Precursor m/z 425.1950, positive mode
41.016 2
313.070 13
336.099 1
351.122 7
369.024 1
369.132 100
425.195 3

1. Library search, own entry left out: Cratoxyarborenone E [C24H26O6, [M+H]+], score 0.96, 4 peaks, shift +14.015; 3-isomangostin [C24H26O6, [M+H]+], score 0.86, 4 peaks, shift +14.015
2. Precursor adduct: [M+H]+
3. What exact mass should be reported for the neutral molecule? 424.1886
4. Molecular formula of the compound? C25H28O6
5. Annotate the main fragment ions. 369.132 C21H21O6+, 351.122 C21H19O5+, 313.070 C17H13O6+
6. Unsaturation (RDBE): 12
7. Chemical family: Organoheterocyclic compounds / Benzopyrans
8. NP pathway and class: Shikimates and Phenylpropanoids > Xanthones
9. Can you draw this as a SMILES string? COc1c(OC)cc2oc3cc(O)c(CC=C(C)C)c(O)c3c(=O)c2c1CC=C(C)C
10. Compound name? Cowaxanthone B
11. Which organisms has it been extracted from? Garcinia cowa
12. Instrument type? Orbitrap ID-X
13. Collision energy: 30% (normalized)
